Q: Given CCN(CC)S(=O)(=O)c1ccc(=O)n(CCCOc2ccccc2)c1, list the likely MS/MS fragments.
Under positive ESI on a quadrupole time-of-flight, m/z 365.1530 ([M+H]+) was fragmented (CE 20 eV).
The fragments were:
dominant (above 30% of base peak) at m/z 271.111, 365.154.
intermediate (5-30%) at m/z 200.038, 273.109.
minor (below 5%) at m/z 152.071.
Collision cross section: 188.9
